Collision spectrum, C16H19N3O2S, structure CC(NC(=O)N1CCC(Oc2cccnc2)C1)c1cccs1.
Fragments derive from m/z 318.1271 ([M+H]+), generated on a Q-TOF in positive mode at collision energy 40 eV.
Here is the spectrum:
67.0544:25 70.0655:61 77.0389:58 96.0453:402 111.0272:999 113.0234:47 113.0716:43 120.0455:168 133.0536:24 148.0774:36 163.0511:125 191.0820:136
Ion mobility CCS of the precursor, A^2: 163.9
